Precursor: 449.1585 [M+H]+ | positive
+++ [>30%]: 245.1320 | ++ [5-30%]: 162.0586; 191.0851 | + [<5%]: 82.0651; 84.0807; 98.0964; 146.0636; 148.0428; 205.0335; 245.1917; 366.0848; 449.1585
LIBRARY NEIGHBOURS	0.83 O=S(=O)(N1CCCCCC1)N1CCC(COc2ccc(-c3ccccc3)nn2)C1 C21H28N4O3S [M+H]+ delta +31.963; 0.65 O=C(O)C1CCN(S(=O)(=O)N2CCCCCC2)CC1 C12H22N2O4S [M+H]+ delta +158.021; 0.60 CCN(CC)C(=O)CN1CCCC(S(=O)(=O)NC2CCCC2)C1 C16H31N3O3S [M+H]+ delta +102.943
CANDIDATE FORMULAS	C21H33ClO4S2 (+0.8 ppm), C17H23F3N6O3S (+1.7 ppm), C19H21F5N4O3 (-4.8 ppm); 130 CHNOPSFCl formulas within 5 ppm
FORMULA	C17H23F3N6O3S
PRECURSOR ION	C17H24F3N6O3S+
FRAGMENTS	205.0335 C6H4F3N4O+; 98.0964 C6H12N+
GROUPS	sulfonamide; pyrrolidine; trifluoromethyl
SMILES	O=S(=O)(N1CCCCCC1)N1CCC(COc2ccc3nnc(C(F)(F)F)n3n2)C1
INSTRUMENT	Orbitrap ID-X
COLLISION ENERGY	30% (normalized)
